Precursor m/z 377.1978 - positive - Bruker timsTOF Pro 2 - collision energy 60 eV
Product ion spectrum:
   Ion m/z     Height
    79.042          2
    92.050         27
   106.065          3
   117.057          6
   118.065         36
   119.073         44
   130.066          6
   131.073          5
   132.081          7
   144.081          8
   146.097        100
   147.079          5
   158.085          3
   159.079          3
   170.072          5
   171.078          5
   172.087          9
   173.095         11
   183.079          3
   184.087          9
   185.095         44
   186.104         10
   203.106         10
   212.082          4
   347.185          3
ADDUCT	[M+H]+
NEUTRAL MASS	376.1899
PRECURSOR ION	C22H25N4O2+
FRAGMENTS	186.104 C11H12N3+; 146.097 C10H12N+; 119.073 C8H9N+; 118.065 C8H8N+; 92.050 C6H6N+
FORMULA	C22H24N4O2
RDBE	13
GROUPS	amide, benzene ring, pyridine, imidazole
SMILES	O=C(Nc1ccc2[nH]c(C3CCCO3)nc2c1)C1(c2cccnc2)CCCC1
NAME	N-[2-(oxolan-2-yl)-1H-1,3-benzodiazol-5-yl]-1-(pyridin-3-yl)cyclopentane-1-carboxamide
